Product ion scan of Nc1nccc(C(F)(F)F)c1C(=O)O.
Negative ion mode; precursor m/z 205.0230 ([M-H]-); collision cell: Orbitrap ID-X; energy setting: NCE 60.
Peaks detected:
intense, above 30% of base peak | 68.9954, 64.0189
moderate, 5-30% | 134.0221, 92.9954, 74.0032, 161.0330, 114.0159, 111.0248
